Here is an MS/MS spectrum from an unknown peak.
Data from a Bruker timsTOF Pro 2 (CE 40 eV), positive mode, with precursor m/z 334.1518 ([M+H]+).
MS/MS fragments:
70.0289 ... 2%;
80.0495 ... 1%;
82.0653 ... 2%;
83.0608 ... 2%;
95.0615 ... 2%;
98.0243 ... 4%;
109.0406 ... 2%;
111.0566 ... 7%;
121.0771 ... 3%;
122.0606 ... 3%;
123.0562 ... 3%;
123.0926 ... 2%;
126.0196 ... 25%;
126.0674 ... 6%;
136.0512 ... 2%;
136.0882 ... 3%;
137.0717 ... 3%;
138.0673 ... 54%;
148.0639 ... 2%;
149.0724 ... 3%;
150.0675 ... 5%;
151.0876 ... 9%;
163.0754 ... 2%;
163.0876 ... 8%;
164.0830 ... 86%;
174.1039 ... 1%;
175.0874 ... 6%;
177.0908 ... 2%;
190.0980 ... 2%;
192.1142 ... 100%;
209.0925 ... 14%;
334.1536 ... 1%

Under [M+H]+, neutral M equals 334.1518 - 1.0073 = 333.1445 Da.
For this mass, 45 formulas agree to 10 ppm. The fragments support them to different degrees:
C12H20FN5O5 -1.0 ppm, 100%
C15H19N5O4 +2.5 ppm, 100%
C13H16FN9O -5.0 ppm, 100%
C10H17F2N9O2 -8.4 ppm, 100%
Tie-break: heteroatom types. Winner C15H19N5O4 (+2.5 ppm, RDBE 9); runner-up C12H20FN5O5 needs more element kinds.
Assigned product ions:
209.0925 C10H13N2O3+, loss of C5H7N3O
192.1142 C10H14N3O+, loss of C5H6N2O3
164.0830 C8H10N3O+, loss of C7H10N2O3
138.0673 C6H8N3O+, loss of C9H12N2O3
126.0196 C5H4NO3+, loss of C10H16N4O
Annotation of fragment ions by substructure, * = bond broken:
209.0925 *CCCC(C*)NC(=O)c1cc(OC)no1
192.1142 *C1CCCN(c2nccn(C)c2=O)C1
126.0196 *C(=O)c1cc(OC)no1
Solution: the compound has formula C15H19N5O4 and SMILES COc1cc(C(=O)NC2CCCN(c3nccn(C)c3=O)C2)on1.
